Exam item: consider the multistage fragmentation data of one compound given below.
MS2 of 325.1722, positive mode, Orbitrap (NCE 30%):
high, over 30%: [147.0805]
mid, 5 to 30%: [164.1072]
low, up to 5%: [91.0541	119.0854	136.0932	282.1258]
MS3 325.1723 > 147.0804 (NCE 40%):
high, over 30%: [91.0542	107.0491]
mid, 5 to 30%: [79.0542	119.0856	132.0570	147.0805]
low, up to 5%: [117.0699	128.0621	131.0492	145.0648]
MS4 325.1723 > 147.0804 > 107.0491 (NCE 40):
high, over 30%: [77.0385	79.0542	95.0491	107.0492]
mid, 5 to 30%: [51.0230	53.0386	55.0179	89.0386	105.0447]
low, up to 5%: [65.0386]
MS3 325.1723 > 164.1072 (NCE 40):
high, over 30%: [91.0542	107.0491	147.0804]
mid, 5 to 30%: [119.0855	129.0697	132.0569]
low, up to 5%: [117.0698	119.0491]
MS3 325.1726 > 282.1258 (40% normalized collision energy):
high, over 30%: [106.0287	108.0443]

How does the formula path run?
C17H23F2N2O2+ -(C7H12F2N2O)-> C10H11O+ -(C3H4)-> C7H7O+
C17H23F2N2O2+ -(C7H9F2NO)-> C10H14NO+
adduct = [M+H]+
formula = C17H22F2N2O2
smiles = O1CCC(CNC(=O)NC2CCC(F)(F)CC2)c2ccccc21
